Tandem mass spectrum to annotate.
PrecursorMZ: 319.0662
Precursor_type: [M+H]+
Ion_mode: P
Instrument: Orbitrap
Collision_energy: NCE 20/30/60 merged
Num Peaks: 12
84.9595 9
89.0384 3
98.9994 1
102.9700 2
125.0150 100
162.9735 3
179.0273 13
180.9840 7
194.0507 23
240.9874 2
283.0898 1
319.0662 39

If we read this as [M+H]+, the neutral should be 319.0662 - 1.0073 = 318.0589 Da.
formula_candidates=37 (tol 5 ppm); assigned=C16H15ClN2OS; error=-1.4 ppm; rdbe=10
Breaking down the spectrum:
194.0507 C9H10N2OS+, loss of C7H6Cl
179.0273 C8H7N2OS+, loss of C8H9Cl
125.0150 C7H6Cl+, loss of C9H10N2OS; chlorobenzyl
89.0384 C7H5+, loss of C9H11ClN2OS
Substructures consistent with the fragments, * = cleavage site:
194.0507 *Sc1nc2cc(OC)ccc2n1C
125.0150 *Cc1ccc(Cl)cc1
89.0384 *Cc1ccc(*)cc1
The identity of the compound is COc1ccc2c(c1)nc(SCc1ccc(Cl)cc1)n2C, formula C16H15ClN2OS.
